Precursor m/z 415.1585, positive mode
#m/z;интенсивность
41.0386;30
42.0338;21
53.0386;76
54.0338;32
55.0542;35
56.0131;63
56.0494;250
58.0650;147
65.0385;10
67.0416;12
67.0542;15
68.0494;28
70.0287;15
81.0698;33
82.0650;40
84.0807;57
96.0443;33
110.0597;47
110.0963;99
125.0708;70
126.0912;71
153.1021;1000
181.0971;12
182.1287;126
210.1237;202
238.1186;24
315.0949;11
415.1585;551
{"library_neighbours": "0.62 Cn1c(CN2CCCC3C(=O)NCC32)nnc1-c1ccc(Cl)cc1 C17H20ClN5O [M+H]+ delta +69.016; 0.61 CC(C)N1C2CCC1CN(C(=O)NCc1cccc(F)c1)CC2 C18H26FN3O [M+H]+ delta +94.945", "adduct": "[M+H]+", "candidate_formulas": "C18H21F3N4O4 (-0.6 ppm), C14H27ClN4O8 (-1.3 ppm), C19H17F3N8 (-3.9 ppm), C15H21F2N8O2P (+4.6 ppm); 88 CHNOPSFCl formulas within 5 ppm", "formula": "C18H21F3N4O4", "precursor_ion": "C18H22F3N4O4+", "fragments": "210.1237 C10H16N3O2+, 182.1287 C9H16N3O+, 153.1021 C8H13N2O+, 126.0912 C7H12NO+, 110.0963 C7H12N+, 58.0650 C3H8N+, 56.0494 C3H6N+, 53.0386 C4H5+", "diagnostic_ions": "84.0807 = tetrahydropyridinium (piperidine type)", "smiles": "CCN1CCC2(CC1)NC(=O)N(CC(=O)Nc1ccc(OC(F)(F)F)cc1)C2=O", "instrument": "Orbitrap ID-X, MSn scans merged into one pseudo-MS2", "collision_energy": "stepped or merged NCE 20/40/45/60"}
